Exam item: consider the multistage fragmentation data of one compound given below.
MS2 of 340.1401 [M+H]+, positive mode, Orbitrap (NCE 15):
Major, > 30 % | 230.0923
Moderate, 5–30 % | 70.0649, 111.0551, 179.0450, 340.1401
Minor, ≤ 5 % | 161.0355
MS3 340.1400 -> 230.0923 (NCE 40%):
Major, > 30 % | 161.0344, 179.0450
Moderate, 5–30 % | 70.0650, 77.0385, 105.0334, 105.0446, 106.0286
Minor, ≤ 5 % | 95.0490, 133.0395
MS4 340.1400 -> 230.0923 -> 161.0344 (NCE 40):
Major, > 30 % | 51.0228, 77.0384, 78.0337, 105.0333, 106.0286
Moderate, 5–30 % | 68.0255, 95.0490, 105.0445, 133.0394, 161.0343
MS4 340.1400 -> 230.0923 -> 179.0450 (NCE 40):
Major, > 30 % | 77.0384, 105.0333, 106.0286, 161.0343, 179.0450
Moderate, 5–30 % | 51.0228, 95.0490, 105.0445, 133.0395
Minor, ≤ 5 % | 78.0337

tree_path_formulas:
C17H18N5O3+ -(C5H6N2O)-> C12H12N3O2+ -(C4H7N)-> C8H5N2O2+
{"formula": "C17H17N5O3", "smiles": "c1(-c2cc(C(=O)N3CCC(Oc4ccnc(C)n4)C3)n[nH]2)ccco1"}
